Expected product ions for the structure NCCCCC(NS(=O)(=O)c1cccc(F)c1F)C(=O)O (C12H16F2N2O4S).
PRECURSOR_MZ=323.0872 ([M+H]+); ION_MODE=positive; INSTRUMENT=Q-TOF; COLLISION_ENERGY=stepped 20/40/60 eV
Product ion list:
{260.0555, 1.000}[C11H12F2NO2S+] {84.0807, 0.898}[C5H10N+] {277.0822, 0.589}[C11H15F2N2O2S+] {113.0200, 0.493}[C6H3F2+] {323.0872, 0.439}[C12H17F2N2O4S+] {176.9821, 0.319}[C6H3F2O2S+] {141.0263, 0.124} {82.0651, 0.107}[C5H8N+]
